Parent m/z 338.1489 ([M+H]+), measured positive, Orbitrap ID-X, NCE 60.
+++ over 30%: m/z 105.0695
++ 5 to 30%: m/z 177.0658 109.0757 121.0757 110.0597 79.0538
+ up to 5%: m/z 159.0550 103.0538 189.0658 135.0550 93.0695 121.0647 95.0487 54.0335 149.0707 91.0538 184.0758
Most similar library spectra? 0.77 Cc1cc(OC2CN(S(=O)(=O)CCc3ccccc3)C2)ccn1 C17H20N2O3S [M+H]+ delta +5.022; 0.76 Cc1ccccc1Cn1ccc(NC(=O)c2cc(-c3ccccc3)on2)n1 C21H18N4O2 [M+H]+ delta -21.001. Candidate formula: C19H19N3O3. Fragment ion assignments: 189.0658 C10H9N2O2+, 177.0658 C9H9N2O2+, 159.0550 C9H7N2O+, 105.0695 C8H9+, 103.0538 C8H7+, 79.0538 C6H7+. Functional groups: amide; benzene ring; pyridine; pyrimidine. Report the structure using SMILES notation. c1ccc(C)c2nc(OCC(=O)NCc3ccc(C)cc3)cc(=O)n12.
